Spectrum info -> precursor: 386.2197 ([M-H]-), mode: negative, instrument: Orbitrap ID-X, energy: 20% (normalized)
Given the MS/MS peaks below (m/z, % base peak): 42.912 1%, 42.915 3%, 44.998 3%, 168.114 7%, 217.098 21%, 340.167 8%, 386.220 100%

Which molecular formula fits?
C20H29N5O3
Structure, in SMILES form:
CC(C)(C)NC(=O)c1cccc(NC(=O)N2CCC(N3CCNC3=O)CC2)c1
